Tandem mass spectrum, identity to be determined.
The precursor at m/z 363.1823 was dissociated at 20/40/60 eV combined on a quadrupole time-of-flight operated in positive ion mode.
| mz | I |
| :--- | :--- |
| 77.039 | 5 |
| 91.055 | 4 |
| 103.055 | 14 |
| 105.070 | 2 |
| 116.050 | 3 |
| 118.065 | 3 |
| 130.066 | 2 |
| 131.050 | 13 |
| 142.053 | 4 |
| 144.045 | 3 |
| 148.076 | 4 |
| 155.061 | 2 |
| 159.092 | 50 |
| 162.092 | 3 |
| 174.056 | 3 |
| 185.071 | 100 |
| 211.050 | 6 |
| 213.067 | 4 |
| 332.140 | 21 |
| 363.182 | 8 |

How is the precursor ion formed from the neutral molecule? [M+H]+. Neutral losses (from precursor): CH5N (methylamine) to 332.140. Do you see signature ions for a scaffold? 91.055 = benzyl/tropylium; 77.039 = phenyl. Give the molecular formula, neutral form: C21H22N4O2. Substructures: amide, benzene ring, pyrazole. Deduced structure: CNC(=O)c1cccc(CCNC(=O)c2cn(C)nc2-c2ccccc2)c1.
